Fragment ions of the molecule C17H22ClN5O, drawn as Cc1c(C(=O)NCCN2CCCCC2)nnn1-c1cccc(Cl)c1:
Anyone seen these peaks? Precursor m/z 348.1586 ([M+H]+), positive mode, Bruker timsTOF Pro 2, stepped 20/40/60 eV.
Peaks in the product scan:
mass	height
98.097	38
111.001	83
112.113	133
128.051	60
129.058	30
152.027	30
155.119	59
164.027	382
192.022	529
235.064	115
263.070	298
348.159	999
Ion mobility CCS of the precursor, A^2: 189.6
